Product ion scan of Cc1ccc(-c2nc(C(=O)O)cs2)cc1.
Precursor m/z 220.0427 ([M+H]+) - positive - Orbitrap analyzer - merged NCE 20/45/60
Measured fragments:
[56.9792 [41%], 79.0211 [4%], 84.9742 [3%], 91.0541 [8%] C7H7+, 103.0540 [6%], 117.0572 [6%], 130.0651 [23%], 136.0216 [3%], 142.0650 [4%], 147.0262 [6%], 159.0137 [8%] C9H5NS+, 174.0374 [43%] C10H8NS+, 220.0427 [100%] C11H10NO2S+]
